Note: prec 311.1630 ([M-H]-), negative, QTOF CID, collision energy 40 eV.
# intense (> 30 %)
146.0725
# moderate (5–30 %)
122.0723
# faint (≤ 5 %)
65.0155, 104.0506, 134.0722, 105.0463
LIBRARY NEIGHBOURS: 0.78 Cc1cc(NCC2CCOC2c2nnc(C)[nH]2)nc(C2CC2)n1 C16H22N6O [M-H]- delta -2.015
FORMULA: C16H20N6O
FRAGMENTS: 146.0725 C8H8N3-; 122.0723 C6H8N3-
SMILES: Cc1cc(C)c(C#N)c(NCC2CCOC2c2nnc(C)[nH]2)n1
NAME: 4,6-dimethyl-2-({[(2S,3S)-2-(5-methyl-4H-1,2,4-triazol-3-yl)oxolan-3-yl]methyl}amino)pyridine-3-carbonitrile
